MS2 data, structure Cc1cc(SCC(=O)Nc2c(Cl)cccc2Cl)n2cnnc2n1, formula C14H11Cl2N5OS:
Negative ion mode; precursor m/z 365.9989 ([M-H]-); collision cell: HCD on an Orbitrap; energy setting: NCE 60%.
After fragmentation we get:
large (above 30% of base peak):
165.0227
medium (5-30%):
66.0091 133.0509
small (below 5%):
91.0293 107.0354
